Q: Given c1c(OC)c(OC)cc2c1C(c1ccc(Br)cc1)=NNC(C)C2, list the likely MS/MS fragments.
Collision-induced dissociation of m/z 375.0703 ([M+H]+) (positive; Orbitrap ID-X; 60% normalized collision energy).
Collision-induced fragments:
[(146.073, 668); (160.076, 999); (173.084, 570); (177.091, 946); (188.071, 829); (189.078, 618); (204.102, 398); (359.038, 282)]
